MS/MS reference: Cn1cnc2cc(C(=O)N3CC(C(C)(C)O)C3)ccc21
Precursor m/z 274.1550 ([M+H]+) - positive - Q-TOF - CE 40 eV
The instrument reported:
|m/z|INTENSITY|Annotation|
|:---|:---|:---|
|131.061|83|C8H7N2+|
|132.069|534|C8H8N2+|
|145.077|40||
|159.056|123|C9H7N2O+|
|187.088|23|C11H11N2O+|
|188.082|999|C10H10N3O+|
|216.114|28|C12H14N3O+|
|274.156|220|C15H20N3O2+|
CCS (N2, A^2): 172.9
